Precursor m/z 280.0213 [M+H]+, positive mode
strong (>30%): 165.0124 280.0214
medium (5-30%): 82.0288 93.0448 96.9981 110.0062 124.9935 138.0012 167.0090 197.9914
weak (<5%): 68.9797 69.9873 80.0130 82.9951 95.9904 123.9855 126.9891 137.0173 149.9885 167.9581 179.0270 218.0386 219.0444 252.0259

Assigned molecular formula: C11H9N3O2S2
Assign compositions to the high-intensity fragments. 197.9914 C7H6N2OS2+; 165.0124 C7H5N2OS+; 96.9981 C4H3NS+; 95.9904 C4H2NS+; 82.0288 C4H4NO+
Functional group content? thioether; thiophene; pyrimidine
Structure, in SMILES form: Cn1c(SCc2ccon2)nc2sccc2c1=O
Instrument: Bruker timsTOF Pro 2
CE: stepped 20/40/60 eV
CCS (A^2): 152.7
